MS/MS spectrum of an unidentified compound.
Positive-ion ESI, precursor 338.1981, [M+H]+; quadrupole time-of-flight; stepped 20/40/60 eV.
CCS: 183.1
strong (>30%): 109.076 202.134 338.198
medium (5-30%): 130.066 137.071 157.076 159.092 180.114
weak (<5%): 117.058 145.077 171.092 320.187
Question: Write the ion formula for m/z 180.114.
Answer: C9H14N3O+
Question: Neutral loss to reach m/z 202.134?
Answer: C7H8N2O
Question: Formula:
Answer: C19H23N5O
Question: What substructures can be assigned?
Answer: amide, aniline nitrogen, benzene ring, indole, piperazine, pyrazole
Question: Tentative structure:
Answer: Cc1cc(C)n(CC(=O)N2CCN(c3cccc4[nH]ccc34)CC2)n1
Question: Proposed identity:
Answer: 2-(3,5-dimethyl-1H-pyrazol-1-yl)-1-[4-(1H-indol-4-yl)piperazin-1-yl]ethan-1-one
